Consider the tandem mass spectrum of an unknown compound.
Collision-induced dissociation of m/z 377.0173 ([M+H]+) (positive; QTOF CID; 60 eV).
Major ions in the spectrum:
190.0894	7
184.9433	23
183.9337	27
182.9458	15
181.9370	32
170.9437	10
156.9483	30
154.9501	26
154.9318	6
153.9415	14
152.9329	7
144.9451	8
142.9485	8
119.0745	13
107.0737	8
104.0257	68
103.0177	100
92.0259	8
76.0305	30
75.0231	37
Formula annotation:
C13H17BrN2O4S
Structural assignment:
CN(C)S(=O)(=O)c1cc(C(=O)N2CC(C)(O)C2)ccc1Br
